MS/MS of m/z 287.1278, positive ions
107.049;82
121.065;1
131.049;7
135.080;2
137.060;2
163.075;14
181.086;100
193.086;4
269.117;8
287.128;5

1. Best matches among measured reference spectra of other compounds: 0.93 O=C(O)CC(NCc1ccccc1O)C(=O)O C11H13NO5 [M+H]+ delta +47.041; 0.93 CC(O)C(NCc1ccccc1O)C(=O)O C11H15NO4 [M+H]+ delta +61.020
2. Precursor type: [M+H]+
3. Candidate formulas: C17H18O4 (+0.1 ppm), C7H16F2N6O4 (+1.4 ppm), C10H18N6O2S (-2.3 ppm); 18 CHNOPSFCl formulas within 5 ppm
4. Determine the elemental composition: C17H18O4
5. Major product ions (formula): 181.086 C10H13O3+, 163.075 C10H11O2+, 107.049 C7H7O+
6. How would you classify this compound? Phenylpropanoids and polyketides > Linear 1,3-diarylpropanoids
7. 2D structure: C(CC(=O)c1c(OC)cccc1OC)c1ccc(O)cc1
8. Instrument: Orbitrap ID-X
9. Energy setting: NCE 20
